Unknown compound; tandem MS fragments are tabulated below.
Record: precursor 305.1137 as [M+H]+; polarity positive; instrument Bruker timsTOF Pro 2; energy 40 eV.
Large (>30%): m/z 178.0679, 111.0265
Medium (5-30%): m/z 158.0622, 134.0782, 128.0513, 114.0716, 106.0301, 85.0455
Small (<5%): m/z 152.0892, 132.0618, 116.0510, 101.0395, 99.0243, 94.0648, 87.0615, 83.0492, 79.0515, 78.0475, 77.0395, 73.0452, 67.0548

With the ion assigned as [M+H]+, the free molecule has mass 305.1137 - 1.0073 = 304.1064.
Of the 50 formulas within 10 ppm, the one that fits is C13H18F2N2O2S (+2.4 ppm, RDBE 5).
Can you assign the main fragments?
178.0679 C7H10F2NO2+, loss of C6H9NS
134.0782 C6H10F2N+, loss of C7H9NO2S
114.0716 C6H9FN+, loss of C7H10FNO2S
111.0265 C6H7S+, loss of C7H12F2N2O2
85.0455 C5H6F+, loss of C8H13FN2O2S
Fragments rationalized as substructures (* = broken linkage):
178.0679 *C(=O)N1CCC(F)(F)C(CO)C1
134.0782 *CC1CN(*)CCC1(F)F
111.0265 *Cc1ccc(C)s1
So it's Cc1ccc(CNC(=O)N2CCC(F)(F)C(CO)C2)s1, which fits C13H18F2N2O2S.
